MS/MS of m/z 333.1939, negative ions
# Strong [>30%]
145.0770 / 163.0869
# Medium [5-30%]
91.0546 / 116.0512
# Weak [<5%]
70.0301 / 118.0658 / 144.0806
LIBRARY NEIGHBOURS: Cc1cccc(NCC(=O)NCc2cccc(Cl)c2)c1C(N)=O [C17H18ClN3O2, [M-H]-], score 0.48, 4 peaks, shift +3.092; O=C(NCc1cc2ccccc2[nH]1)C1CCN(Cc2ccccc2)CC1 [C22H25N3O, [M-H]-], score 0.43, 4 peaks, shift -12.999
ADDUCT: [M-H]-
NEUTRAL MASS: 334.2005
FORMULA: C17H26N4O3
FRAGMENTS: 163.0869 C9H11N2O-; 145.0770 C9H9N2-; 116.0512 C8H6N-; 91.0546 C7H7-
SMILES: Cc1cccc(N(CCC(N)=O)CC(=O)NC(=O)NC(C)(C)C)c1
INSTRUMENT: Bruker timsTOF Pro 2
COLLISION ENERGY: 60 eV
CCS: 197.8
